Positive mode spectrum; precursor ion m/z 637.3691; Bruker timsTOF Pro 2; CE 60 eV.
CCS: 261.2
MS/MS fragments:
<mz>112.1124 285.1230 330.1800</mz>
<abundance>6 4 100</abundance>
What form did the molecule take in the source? [2M+Na]+. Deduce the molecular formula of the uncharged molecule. C16H25N3O3. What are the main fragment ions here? 330.1800 C16H25N3NaO3+; 112.1124 C7H14N+. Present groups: amide, tertiary amine. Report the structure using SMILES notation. CN(C)C1(CNC(=O)c2coc(C3CCOCC3)n2)CCC1.
